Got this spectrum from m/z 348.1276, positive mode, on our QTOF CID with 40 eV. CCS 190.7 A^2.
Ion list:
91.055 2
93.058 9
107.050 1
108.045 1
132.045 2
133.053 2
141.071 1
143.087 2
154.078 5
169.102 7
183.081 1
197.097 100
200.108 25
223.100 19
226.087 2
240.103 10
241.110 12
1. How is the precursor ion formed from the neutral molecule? [M+H]+
2. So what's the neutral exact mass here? 347.1191
3. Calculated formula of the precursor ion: C18H22NO4S+
4. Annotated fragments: 241.110 C15H15NO2+, 240.103 C15H14NO2+, 200.108 C13H14NO+
5. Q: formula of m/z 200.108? C13H14NO+
6. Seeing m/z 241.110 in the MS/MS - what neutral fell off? C3H7O2S
7. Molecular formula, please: C18H21NO4S
8. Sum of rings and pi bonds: 9
9. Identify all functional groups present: amide; benzene ring
10. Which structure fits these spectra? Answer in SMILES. Cc1cccc(Oc2ccc(NC(=O)CS(=O)(=O)C(C)C)cc2)c1
